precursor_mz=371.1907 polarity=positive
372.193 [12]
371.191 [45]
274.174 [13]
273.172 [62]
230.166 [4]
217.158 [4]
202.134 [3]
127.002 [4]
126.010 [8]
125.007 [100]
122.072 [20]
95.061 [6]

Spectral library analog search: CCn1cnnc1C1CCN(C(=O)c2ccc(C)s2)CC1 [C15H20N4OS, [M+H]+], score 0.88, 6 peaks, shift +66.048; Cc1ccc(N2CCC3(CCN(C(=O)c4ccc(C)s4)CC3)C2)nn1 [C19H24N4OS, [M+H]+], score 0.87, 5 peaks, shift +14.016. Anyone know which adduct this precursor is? [M+H]+. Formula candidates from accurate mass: C20H26N4OS (+1.9 ppm), C15H21F3N8 (-1.9 ppm), C12H22N10O4 (+2.4 ppm), C12H24F6N4O2 (+8.3 ppm); 63 CHNOPSFCl formulas within 10 ppm. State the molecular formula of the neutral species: C20H26N4OS. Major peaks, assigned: 273.172 C15H21N4O+; 230.166 C14H20N3+; 125.007 C6H5OS+; 122.072 C6H8N3+; 95.061 C5H7N2+. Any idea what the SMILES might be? Cc1ccc(N2CCC3(CC2)CC(C)N(C(=O)c2ccc(C)s2)C3)nn1. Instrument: Bruker timsTOF Pro 2. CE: 40 eV. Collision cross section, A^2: 192.1.
